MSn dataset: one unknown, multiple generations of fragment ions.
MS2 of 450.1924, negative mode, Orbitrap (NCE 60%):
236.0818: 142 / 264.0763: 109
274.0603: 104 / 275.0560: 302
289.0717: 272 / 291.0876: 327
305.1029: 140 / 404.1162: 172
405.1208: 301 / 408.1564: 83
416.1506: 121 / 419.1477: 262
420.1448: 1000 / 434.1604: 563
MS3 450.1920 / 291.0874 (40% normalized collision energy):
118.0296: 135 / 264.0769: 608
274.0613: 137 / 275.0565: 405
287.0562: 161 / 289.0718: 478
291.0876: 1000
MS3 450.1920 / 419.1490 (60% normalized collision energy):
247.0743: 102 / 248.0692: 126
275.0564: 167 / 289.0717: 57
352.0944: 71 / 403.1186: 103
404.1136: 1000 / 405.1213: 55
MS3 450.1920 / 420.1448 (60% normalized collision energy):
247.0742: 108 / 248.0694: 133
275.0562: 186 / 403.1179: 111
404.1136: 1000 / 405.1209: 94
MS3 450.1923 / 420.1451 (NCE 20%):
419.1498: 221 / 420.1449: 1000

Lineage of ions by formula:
C27H24N5O2-, minus C11H13N gives C16H11N4O2-
C27H24N5O2-, minus CH5N gives C26H19N4O2-
C27H24N5O2-, minus C2H6 gives C25H18N5O2-
C27H24N5O2-, minus C2H6 gives C25H18N5O2-
1. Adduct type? [M-H]-
2. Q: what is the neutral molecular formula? C27H25N5O2
3. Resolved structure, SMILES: COc1ccc2c(Nc3cc(NC(=O)c4cccc(C(C)(C)C#N)c4)ccc3C)ncnc2c1
